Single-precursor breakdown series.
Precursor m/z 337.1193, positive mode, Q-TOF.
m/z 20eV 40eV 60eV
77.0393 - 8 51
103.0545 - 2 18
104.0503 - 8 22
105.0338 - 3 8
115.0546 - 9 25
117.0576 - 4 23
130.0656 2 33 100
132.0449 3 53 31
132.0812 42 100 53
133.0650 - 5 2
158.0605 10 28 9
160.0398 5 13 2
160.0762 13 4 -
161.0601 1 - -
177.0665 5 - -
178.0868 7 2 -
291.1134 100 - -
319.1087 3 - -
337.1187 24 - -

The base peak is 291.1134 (C18H15N2O2+) when the collision energy is low and 130.0656 (C9H8N+) when it is high.
{"adduct": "[M+H]+", "fragments": "291.1134 C18H15N2O2+; 160.0762 C10H10NO+; 160.0398 C9H6NO2+; 158.0605 C10H8NO+; 132.0812 C9H10N+; 132.0449 C8H6NO+; 130.0656 C9H8N+; 117.0576 C8H7N+", "formula": "C19H16N2O4", "smiles": "O=C(O)C1CN(C(=O)Cc2noc3ccccc23)Cc2ccccc21"}
